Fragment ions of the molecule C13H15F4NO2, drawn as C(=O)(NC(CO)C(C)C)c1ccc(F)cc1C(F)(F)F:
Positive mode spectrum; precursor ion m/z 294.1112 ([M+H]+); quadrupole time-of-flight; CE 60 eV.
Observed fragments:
113.020 66
120.025 39
143.011 74
163.017 999
191.012 119
CCS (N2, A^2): 156.3
